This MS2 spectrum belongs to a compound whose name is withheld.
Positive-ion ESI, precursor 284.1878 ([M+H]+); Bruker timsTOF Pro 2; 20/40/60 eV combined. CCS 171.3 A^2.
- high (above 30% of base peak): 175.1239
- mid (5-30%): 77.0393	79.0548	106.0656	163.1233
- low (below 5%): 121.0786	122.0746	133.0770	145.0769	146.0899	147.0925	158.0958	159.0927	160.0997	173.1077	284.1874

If [M+H]+ is correct, the neutral compound is 284.1878 - 1.0073 = 283.1805 Da.
Q: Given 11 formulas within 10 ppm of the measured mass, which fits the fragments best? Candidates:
C13H22FN5O -1.1 ppm, 93%
C16H21N5 +2.9 ppm, 96%
C10H23F2N5O2 -5.1 ppm, 61%
C13H25N5S -9.0 ppm, 93%
Of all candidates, C16H21N5 explains the product ions best (+2.9 ppm, RDBE 9).
Peak-by-peak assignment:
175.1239 C11H15N2+, loss of C5H7N3
163.1233 C10H15N2+, loss of C6H7N3
160.0997 C10H12N2+, loss of C6H10N3
106.0656 C7H8N+, loss of C9H14N4
77.0393 C6H5+, loss of C10H17N5
For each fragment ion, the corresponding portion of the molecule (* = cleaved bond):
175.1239 *Cc1ccc(C)nc1N1CCCC1
163.1233 *c1ccc(C)nc1N1CCCC1
160.0997 *c1ccc(C)nc1N1CCCC1
106.0656 *Cc1ccc(C)nc1*
The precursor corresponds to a C16H21N5 species with structure Cc1ccnc(NCc2ccc(C)nc2N2CCCC2)n1.
